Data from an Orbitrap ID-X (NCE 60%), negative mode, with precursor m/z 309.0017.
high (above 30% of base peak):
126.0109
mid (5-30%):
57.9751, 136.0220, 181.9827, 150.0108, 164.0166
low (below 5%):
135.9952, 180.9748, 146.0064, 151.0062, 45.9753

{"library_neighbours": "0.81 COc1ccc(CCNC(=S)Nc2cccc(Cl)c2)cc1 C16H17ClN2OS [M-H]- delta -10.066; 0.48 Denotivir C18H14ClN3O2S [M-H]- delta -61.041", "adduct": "[M-H]-", "formula": "C14H12Cl2N2S", "fragments": "181.9827 C8H5ClNS-; 180.9748 C8H4ClNS-; 136.0220 C7H6NS-; 126.0109 C6H5ClN-; 57.9751 CNS-", "rdbe": "9", "smiles": "S=C(NCc1cccc(Cl)c1)Nc1ccc(Cl)cc1"}
